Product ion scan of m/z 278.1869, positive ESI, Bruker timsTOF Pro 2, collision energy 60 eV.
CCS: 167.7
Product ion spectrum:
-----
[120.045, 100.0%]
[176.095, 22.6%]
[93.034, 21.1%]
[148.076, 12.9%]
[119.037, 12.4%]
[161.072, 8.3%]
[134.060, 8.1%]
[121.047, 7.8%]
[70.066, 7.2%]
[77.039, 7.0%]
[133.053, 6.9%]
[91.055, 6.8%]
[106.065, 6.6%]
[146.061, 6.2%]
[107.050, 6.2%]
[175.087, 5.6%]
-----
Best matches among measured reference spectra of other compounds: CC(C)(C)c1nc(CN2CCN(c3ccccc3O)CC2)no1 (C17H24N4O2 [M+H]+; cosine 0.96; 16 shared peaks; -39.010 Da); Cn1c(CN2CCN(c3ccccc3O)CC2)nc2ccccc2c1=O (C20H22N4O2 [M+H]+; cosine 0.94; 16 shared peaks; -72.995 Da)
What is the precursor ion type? [M+H]+
Q: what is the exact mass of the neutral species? 277.1790
State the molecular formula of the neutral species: C15H23N3O2
Which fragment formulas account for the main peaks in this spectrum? 176.095 C10H12N2O+, 161.072 C9H9N2O+, 148.076 C9H10NO+, 134.060 C8H8NO+, 120.045 C7H6NO+, 119.037 C7H5NO+, 93.034 C6H5O+, 70.066 C4H8N+
Proposed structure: CN(C)C(=O)CCN1CCN(c2ccccc2O)CC1
